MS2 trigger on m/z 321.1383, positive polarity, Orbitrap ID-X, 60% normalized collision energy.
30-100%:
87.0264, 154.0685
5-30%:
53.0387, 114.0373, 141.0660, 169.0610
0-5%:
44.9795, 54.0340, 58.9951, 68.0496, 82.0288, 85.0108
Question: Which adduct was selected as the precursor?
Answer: [M+H]+
Question: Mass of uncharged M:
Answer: 320.1307
Question: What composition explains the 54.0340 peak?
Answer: C3H4N+
Question: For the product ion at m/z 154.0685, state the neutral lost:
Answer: C7H9N3O2
Question: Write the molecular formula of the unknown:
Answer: C15H20N4O2S
Question: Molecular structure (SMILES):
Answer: c1(C(C)(C)NC(=O)c2nc(C)c(C)[nH]c2=O)nc(C)c(C)s1
